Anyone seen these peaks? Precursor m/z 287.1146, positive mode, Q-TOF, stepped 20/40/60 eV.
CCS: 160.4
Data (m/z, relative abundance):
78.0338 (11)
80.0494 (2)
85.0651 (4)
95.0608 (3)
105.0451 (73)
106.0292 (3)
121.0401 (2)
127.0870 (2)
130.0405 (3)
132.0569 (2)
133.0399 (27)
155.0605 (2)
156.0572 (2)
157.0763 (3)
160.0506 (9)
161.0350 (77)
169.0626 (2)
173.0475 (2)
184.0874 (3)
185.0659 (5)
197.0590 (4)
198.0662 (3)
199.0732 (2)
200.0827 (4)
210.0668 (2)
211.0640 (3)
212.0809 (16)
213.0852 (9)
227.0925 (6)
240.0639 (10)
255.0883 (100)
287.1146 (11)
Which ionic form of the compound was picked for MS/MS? [M+H]+. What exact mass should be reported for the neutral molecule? 286.1066. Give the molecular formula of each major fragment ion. 255.0883 C13H11N4O2+; 227.0925 C12H11N4O+; 133.0399 C7H5N2O+; 105.0451 C6H5N2+; 85.0651 C5H9O+. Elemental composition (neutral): C14H14N4O3. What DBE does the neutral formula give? 10. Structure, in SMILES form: COCC1(c2noc(-c3cccc4[nH]c(=O)[nH]c34)n2)CC1.
